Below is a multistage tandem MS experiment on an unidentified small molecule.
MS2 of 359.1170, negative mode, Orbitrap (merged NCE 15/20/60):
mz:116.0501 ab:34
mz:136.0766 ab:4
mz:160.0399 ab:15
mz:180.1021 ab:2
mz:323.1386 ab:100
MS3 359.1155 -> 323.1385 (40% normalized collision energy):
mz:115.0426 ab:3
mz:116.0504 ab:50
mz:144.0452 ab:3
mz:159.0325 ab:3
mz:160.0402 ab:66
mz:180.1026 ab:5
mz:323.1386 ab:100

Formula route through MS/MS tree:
C19H20ClN2O3- -(ClH)-> C19H19N2O3-
What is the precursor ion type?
[M+Cl]-
Candidate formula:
C19H20N2O3
What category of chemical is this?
Organoheterocyclic compounds > Indoles and derivatives > Indolecarboxylic acids and derivatives
Annotated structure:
O=C(OC1CC2CC3CC(C1)N2CC3=O)c1c[nH]c2ccccc12
Title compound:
dolasetron
